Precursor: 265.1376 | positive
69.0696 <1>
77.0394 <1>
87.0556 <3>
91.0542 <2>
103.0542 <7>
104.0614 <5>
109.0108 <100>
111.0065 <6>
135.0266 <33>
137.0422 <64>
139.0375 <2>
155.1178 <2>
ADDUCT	[M+H]+
FORMULA	C14H20N2OS
PRECURSOR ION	C14H21N2OS+
FRAGMENTS	137.0422 C8H9S+; 135.0266 C8H7S+; 109.0108 C6H5S+; 87.0556 C3H7N2O+
RDBE	6
SMILES	c1ccccc1SCCNC(=O)NC1CCCC1
INSTRUMENT	Bruker timsTOF Pro 2
COLLISION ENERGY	40 eV
CCS	163.3
